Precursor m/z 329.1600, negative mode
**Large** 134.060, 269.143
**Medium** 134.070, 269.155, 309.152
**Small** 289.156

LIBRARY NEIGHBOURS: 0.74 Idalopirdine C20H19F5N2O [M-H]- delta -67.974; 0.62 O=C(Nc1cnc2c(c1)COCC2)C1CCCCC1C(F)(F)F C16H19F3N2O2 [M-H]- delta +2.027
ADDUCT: [M-H]-
NEUTRAL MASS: 330.1667
CANDIDATE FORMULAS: C15H21F3N4O (+1.6 ppm), C9H26N6O5S (-3.8 ppm), C14H26ClF3N2O (-3.9 ppm), C11H28FN4O2PS (+5.5 ppm), C15H27ClN4S (+8.4 ppm); 42 CHNOPSFCl formulas within 10 ppm
FORMULA: C15H21F3N4O
SMILES: O=C(NCCc1nnc2n1CCC2)C1CCCCC1C(F)(F)F
INSTRUMENT: Bruker timsTOF Pro 2
COLLISION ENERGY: stepped 20/40/60 eV
CCS: 174.2
